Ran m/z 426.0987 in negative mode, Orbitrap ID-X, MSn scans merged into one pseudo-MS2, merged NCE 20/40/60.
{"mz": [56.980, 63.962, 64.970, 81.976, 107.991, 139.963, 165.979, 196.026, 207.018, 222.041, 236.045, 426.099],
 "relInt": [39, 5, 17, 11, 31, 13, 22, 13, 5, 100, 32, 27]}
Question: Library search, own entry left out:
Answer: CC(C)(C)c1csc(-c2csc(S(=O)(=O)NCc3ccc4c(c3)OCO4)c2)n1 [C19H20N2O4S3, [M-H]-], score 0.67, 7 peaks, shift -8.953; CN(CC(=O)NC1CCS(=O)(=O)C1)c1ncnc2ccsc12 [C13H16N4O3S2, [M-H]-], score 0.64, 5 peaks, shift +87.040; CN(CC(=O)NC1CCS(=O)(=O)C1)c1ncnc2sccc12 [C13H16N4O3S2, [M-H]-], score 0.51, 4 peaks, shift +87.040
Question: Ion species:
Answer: [M-H]-
Question: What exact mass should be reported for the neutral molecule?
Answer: 427.1058
Question: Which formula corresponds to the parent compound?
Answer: C18H25N3O3S3
Question: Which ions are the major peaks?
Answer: 222.041 C11H12NS2-, 207.018 C10H9NS2-, 165.979 C7H4NS2-, 139.963 C5H2NS2-, 81.976 C3NS-, 64.970 HO2S-, 63.962 O2S-
Question: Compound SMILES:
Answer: CC(C)(C)c1csc(-c2csc(S(=O)(=O)NCCCN3CCCC3=O)c2)n1
